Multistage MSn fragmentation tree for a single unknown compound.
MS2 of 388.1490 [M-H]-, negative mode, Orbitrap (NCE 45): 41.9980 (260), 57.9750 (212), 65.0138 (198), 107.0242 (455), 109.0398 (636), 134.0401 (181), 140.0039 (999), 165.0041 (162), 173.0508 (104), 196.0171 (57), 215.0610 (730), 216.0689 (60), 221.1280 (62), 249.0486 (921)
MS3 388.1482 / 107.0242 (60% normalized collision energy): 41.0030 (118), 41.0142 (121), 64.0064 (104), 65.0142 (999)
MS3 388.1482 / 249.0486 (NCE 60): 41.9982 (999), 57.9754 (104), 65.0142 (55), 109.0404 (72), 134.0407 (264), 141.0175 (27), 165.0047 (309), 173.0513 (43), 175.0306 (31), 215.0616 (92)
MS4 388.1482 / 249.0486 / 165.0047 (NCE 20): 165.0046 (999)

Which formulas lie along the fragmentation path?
C20H23FN3O2S-, minus C15H20FNOS gives C5H3N2O-
What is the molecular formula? C20H24FN3O2S
Proposed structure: c1(SCc2ccc(F)cc2)nc(=O)cc(CC(=O)NCC2CCCCC2)[nH]1
